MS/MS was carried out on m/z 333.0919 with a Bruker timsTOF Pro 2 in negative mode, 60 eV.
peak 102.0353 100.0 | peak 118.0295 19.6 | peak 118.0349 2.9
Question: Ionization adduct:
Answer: [M-H]-
Question: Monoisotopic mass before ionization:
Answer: 334.0987
Question: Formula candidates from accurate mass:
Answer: C16H18N2O4S (+1.3 ppm), C9H21ClFN4O4P (+5.6 ppm), C12H18N2O9 (-6.1 ppm), C22H13F3 (+6.7 ppm), C12H20ClN4O3P (+9.0 ppm); 85 CHNOPSFCl formulas within 10 ppm
Question: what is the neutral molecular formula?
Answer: C16H18N2O4S
Question: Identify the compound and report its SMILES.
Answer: C(=O)(O)C1CC2CCCCC2N1S(=O)(=O)c1ccccc1C#N
Question: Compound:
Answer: (2S,3aS,7aS)-1-(2-cyanobenzenesulfonyl)-octahydro-1H-indole-2-carboxylic acid
